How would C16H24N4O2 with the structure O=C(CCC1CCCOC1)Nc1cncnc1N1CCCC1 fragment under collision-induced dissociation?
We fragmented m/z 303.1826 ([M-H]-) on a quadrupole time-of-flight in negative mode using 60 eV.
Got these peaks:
119.037:100 [C5H3N4-] 133.052:28 [C6H5N4-] 94.042:24 [C4H4N3-] 135.069:13 [C6H7N4-] 92.026:10 [C4H2N3-] 109.053:9 [C4H5N4-] 203.093:7 [C10H11N4O-] 108.056:7 [C5H6N3-] 161.084:5 [C8H9N4-] 108.044:4 [C6H6NO-] 67.030:4 132.044:3 145.051:3 [C7H5N4-] 134.024:2
Collision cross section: 179.5
